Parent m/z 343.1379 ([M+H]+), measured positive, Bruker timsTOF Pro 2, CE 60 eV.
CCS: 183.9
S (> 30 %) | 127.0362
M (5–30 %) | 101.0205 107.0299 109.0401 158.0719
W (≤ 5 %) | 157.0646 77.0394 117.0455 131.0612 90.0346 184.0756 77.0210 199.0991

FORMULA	C18H16F2N4O
SMILES	CN(Cc1ccc(F)c(F)c1)C(=O)c1ccc(-c2ncn(C)n2)cc1
NAME	N-[(3,4-difluorophenyl)methyl]-N-methyl-4-(1-methyl-1H-1,2,4-triazol-3-yl)benzamide
